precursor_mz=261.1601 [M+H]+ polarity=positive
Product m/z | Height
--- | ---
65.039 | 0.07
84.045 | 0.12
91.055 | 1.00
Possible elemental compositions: C8H20N8S (-1.3 ppm), C15H20N2O2 (+1.3 ppm), C13H25O3P (-5.0 ppm), C14H25ClO2 (-5.7 ppm), C10H20F4N2O (+6.3 ppm); 8 CHNOPSFCl formulas within 10 ppm
Formula: C15H20N2O2
What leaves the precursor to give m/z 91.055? C8H14N2O2
Predicted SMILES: CCC(CNC(=O)C1CCC(=O)N1)c1ccccc1
Which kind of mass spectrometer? Bruker timsTOF Pro 2
Collision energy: 60 eV
CCS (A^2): 160.5
